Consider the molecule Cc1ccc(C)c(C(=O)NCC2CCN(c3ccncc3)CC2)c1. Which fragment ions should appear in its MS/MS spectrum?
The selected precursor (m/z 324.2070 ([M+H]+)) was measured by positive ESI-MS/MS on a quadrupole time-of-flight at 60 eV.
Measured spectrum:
105.070 100 C8H9+
107.061 52 C6H7N2+
79.042 35 C5H5N+
133.065 32 C9H9O+
108.068 24 C6H8N2+
79.054 19 C6H7+
77.039 17 C6H5+
103.055 16 C8H7+
161.108 16 C10H13N2+
133.077 15 C8H9N2+
93.058 10 C6H7N+
121.076 8 C7H9N2+
119.061 8 C7H7N2+
175.124 7 C11H15N2+
147.092 7 C9H11N2+
Collision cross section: 189.5
